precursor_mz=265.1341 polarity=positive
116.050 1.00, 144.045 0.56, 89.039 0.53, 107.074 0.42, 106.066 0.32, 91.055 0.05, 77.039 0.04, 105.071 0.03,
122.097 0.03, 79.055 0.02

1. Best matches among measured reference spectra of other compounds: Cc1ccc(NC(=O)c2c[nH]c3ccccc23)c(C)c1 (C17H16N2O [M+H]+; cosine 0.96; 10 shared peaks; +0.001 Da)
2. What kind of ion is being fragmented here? [M+H]+
3. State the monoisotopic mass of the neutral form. 264.1263
4. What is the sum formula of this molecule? C17H16N2O
5. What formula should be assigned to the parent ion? C17H17N2O+
6. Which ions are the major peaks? 144.045 C9H6NO+, 116.050 C8H6N+, 107.074 C7H9N+, 106.066 C7H8N+, 105.071 C8H9+, 91.055 C7H7+, 89.039 C7H5+, 77.039 C6H5+
7. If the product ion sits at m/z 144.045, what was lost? C8H11N
8. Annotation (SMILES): Cc1cccc(C)c1NC(=O)c1c[nH]c2ccccc12
9. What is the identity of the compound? N-(2,6-dimethylphenyl)-1H-indole-3-carboxamide
10. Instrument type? Bruker timsTOF Pro 2
11. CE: 60 eV
12. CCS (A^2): 160.9
